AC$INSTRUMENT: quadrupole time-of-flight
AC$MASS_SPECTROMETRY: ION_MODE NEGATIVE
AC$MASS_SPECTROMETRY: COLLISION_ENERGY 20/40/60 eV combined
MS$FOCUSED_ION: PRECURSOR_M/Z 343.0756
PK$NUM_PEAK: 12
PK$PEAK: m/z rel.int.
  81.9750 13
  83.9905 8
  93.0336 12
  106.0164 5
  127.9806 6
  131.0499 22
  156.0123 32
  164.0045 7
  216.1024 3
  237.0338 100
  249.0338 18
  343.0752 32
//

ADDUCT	[M-H]-
NEUTRAL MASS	344.0831
FORMULA	C17H16N2O4S
FRAGMENTS	249.0338 C11H9N2O3S-; 237.0338 C10H9N2O3S-; 156.0123 C6H6NO2S-; 131.0499 C9H7O-; 81.9750 C3NS-
GROUPS	ester; amide; benzene ring; thiazole
NAME	ethyl 2-{[(2H-chromen-3-yl)formamido]methyl}-1,3-thiazole-4-carboxylate
SMILES	c12ccccc1C=C(C(=O)NCc1nc(C(=O)OCC)cs1)CO2
